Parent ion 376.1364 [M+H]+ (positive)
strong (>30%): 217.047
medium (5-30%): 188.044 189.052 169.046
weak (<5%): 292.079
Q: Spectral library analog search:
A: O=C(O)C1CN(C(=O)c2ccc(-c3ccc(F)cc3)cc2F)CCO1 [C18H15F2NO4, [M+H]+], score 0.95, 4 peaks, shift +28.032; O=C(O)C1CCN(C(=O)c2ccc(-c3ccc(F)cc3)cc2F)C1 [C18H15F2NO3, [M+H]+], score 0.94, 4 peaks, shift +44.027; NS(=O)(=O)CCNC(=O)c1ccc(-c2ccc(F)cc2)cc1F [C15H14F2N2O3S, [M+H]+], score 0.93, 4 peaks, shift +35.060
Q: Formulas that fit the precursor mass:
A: C13H25ClF2N3O3P (+0.3 ppm), C20H19F2NO4 (+2.4 ppm), C15H25F4NOS2 (-6.0 ppm), C12H27ClN3O6P (-9.3 ppm); 99 CHNOPSFCl formulas within 10 ppm
Q: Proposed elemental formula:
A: C20H19F2NO4
Q: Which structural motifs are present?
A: carboxylic acid; amide; benzene ring; aryl fluoride
Q: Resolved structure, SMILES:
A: O=C(O)CN(C(=O)c1ccc(-c2ccc(F)cc2)cc1F)C1CCOCC1
Q: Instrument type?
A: Bruker timsTOF Pro 2
Q: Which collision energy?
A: 20/40/60 eV combined
Q: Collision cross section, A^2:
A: 187.8
